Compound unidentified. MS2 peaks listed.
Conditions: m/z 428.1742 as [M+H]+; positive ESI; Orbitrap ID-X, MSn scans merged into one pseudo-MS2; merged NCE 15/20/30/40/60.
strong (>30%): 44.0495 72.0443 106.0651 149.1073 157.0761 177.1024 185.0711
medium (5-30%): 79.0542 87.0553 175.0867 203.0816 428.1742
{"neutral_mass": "427.1663", "precursor_ion": "C23H27ClN3O3+", "fragments": "185.0711 C11H9N2O+; 177.1024 C10H13N2O+; 157.0761 C10H9N2+; 149.1073 C9H13N2+; 106.0651 C7H8N+", "formula": "C23H26ClN3O3", "rdbe": "12", "groups": "lactam, urea, benzene ring, piperazine, aryl chloride", "smiles": "O=C1NCCN(C(=O)NCC2(c3cccc(Cl)c3)CCOCC2)C1c1ccccc1"}
